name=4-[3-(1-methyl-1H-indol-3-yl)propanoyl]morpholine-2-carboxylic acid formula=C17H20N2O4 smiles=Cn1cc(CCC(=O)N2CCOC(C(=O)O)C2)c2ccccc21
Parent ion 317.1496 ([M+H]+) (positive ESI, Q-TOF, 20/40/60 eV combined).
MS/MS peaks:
-----
77.039(0.02)
86.060(0.02)
103.055(0.03)
128.050(0.03)
132.066(0.06)
143.073(0.05)
144.081(1.00)
186.092(0.03)
317.150(0.10)
-----
